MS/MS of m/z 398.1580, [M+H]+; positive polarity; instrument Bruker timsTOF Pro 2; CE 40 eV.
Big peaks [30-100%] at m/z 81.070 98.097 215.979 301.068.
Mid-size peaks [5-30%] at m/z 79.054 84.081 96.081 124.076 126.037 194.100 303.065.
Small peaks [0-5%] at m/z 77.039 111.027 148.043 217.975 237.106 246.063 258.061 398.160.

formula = C18H27N3O3S2
smiles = CC12CC(CN1C(=O)NCCc1ccc(S(=O)(=O)N3CCCCC3)s1)C2
name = 1-methyl-N-{2-[5-(piperidine-1-sulfonyl)thiophen-2-yl]ethyl}-2-azabicyclo[2.1.1]hexane-2-carboxamide
